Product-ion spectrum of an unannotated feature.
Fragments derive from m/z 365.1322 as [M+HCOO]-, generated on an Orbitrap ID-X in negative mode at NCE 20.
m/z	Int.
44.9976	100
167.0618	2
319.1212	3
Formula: C17H18F2N2O2
Smiles: c1cc(F)cc(C(CNC(=O)NCc2ccc(F)cc2)OC)c1
